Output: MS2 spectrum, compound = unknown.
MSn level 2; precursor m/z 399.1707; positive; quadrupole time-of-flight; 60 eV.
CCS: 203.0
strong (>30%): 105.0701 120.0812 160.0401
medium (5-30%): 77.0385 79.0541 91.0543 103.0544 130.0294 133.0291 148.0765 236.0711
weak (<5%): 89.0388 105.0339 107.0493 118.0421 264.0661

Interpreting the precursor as [M+H]+ gives M = 399.1707 - 1.0073, i.e. 398.1634 Da.
122 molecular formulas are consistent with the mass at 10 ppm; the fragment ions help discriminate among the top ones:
C18H22N8OS -0.8 ppm, 100%
C25H22N2O3 +1.0 ppm, 100%
C19H28Cl2N4O -1.5 ppm, 100%
C22H23FN2O4 -1.9 ppm, 100%
C15H20F2N8O3 +2.0 ppm, 100%
Equal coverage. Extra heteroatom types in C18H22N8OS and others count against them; C25H22N2O3 stands (+1.0 ppm, RDBE 16).
Major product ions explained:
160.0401 C9H6NO2+, loss of C16H17NO
130.0294 C8H4NO+, loss of C17H19NO2
120.0812 C8H10N+, loss of C17H13NO3
105.0701 C8H9+, loss of C17H14N2O3
103.0544 C8H7+, loss of C17H16N2O3
79.0541 C6H7+, loss of C19H16N2O3
77.0385 C6H5+, loss of C19H18N2O3; phenyl
Formula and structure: C25H22N2O3; CC(c1ccccc1)N(C)C(=O)c1ccc(CN2C(=O)c3ccccc3C2=O)cc1
